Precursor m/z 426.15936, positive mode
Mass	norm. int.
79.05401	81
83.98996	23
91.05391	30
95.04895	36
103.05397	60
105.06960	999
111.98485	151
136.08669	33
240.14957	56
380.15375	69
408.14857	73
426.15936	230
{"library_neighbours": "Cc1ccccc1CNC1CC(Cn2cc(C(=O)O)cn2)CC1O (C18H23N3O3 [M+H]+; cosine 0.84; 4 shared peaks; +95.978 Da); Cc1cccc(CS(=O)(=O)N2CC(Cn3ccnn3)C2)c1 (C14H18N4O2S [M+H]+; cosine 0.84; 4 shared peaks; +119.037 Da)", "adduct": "[M+H]+", "formula": "C21H23N5O3S", "diagnostic_ions": "91.05391 = benzyl/tropylium", "smiles": "O=C(c1cncs1)N1CCC(Cc2cn(CCc3ccccc3)nn2)(C(=O)O)CC1", "name": "4-{[1-(2-phenylethyl)-1H-1,2,3-triazol-4-yl]methyl}-1-(1,3-thiazole-5-carbonyl)piperidine-4-carboxylic acid", "instrument": "Orbitrap ID-X, MSn scans merged into one pseudo-MS2", "collision_energy": "merged NCE 15/20/30/40/60"}
